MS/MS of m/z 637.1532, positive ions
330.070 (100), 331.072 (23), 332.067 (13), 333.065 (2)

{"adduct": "[2M+Na]+", "neutral_mass": "307.0813", "formula": "C14H17N3OS2", "precursor_ion": "C28H34N6NaO2S4+", "instrument": "Bruker timsTOF Pro 2", "collision_energy": "60 eV", "ccs": "236.3"}
